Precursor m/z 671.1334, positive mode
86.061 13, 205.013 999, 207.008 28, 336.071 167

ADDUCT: [2M+H]+
NEUTRAL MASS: 335.0628
FORMULA: C16H14FNO4S
SMILES: c1(C(=O)N2CCOCC2C(=O)O)ccc(-c2ccccc2F)s1
INSTRUMENT: Bruker timsTOF Pro 2
COLLISION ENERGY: 40 eV
CCS: 243.7
